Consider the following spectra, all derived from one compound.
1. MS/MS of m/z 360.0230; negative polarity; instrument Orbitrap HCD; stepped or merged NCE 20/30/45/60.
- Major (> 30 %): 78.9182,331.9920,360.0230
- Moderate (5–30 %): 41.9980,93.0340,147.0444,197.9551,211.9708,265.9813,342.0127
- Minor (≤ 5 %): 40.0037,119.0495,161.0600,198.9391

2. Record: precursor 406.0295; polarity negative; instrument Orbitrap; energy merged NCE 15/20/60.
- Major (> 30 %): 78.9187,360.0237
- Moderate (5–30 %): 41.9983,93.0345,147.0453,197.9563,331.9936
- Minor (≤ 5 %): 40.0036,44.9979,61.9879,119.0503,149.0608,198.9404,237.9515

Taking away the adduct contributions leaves 361.0303 from 360.0230 as [M-H]-; 361.0313 from 406.0295 as [M+HCOO]-.
{"formula": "C17H16BrNO3", "fragments": "from the [M-H]- precursor, 331.9920 C15H11BrNO3-, 197.9551 C7H5BrNO-, 147.0444 C9H7O2-, 93.0340 C6H5O-, 78.9182 Br-", "smiles": "c1cccc2c1OCCC2(O)CNC(=O)c1cccc(Br)c1"}
